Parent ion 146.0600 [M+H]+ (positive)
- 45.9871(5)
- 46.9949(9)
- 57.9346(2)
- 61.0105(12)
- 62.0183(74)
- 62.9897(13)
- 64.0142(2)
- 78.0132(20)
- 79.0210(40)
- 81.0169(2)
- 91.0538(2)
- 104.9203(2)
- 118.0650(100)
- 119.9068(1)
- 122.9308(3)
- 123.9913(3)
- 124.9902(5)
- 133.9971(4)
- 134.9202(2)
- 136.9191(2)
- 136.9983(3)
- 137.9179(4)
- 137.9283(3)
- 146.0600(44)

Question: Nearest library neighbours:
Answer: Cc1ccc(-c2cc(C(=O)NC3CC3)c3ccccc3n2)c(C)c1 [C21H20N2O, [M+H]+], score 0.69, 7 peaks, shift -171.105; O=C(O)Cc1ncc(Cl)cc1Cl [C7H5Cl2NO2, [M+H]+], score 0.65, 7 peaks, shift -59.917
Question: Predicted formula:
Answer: C9H7NO
Question: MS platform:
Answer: Orbitrap ID-X
Question: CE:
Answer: 20% (normalized)
